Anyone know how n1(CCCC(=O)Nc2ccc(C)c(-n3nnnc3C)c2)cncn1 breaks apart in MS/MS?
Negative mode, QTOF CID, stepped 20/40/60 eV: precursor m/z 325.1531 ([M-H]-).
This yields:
68.0264; 100 | 325.1532; 82 | 172.0521; 58 | 160.0886; 41 | 256.1207; 16 | 228.1149; 13 | 145.0646; 9 | 159.0798; 9 | 158.0724; 4 | 282.1226; 3 | 186.0676; 3 | 118.0533; 2
CCS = 180.9
